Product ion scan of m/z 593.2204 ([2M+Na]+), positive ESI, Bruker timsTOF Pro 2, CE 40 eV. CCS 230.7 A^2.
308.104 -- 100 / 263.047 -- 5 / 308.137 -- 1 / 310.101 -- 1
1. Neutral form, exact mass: 285.1147
2. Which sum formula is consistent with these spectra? C12H19N3O3S
3. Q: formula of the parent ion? C24H38N6NaO6S2+
